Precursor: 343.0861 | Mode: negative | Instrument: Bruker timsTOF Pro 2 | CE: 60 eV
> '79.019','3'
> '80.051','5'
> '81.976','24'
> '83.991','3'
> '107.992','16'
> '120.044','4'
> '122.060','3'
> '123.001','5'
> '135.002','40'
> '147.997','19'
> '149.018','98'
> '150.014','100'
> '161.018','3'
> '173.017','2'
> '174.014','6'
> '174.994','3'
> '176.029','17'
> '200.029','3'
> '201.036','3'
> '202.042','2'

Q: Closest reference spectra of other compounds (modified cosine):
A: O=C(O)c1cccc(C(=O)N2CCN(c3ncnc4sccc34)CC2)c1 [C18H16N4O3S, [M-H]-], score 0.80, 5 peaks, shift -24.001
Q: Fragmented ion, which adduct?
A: [M-H]-
Q: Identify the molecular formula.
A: C16H16N4O3S
Q: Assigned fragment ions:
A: 176.029 C8H6N3S-, 174.014 C8H4N3S-, 150.014 C6H4N3S-, 149.018 C7H5N2S-, 147.997 C6H2N3S-, 135.002 C6H3N2S-, 120.044 C7H6NO-, 80.051 C5H6N-
Q: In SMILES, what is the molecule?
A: O=C(O)c1occc1CN1CCN(c2ncnc3ccsc23)CC1
